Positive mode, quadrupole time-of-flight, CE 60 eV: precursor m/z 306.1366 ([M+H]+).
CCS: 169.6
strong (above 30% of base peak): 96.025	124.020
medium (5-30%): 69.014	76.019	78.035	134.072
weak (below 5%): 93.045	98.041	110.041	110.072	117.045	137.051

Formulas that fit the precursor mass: C16H20ClN3O (-0.5 ppm), C9H19F4N5S (-1.3 ppm), C14H16FN5O2 (+1.7 ppm), C17H15N5O (+5.5 ppm); 30 CHNOPSFCl formulas within 10 ppm. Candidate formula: C14H16FN5O2. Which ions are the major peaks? 124.020 C6H3FNO+, 96.025 C5H3FN+. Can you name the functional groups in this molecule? amide, methoxy, pyridine, pyrrolidine, aryl fluoride. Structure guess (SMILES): COC1CC(c2nc(C)n[nH]2)N(C(=O)c2ccncc2F)C1.
